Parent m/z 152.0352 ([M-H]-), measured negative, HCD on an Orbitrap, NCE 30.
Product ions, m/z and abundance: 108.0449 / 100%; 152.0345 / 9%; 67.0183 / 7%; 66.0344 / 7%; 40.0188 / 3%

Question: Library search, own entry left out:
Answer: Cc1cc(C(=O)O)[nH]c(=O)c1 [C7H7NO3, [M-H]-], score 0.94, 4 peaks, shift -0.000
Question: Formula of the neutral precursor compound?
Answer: C7H7NO3
Question: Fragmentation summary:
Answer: 108.0449 C6H6NO-
Question: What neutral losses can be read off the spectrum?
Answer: CO2 (carbon dioxide) to 108.0449
Question: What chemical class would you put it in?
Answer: Benzoic acids and derivatives
Question: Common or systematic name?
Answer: 4-Aminosalicylic acid
Question: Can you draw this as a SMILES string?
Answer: Nc1ccc(C(=O)O)c(O)c1
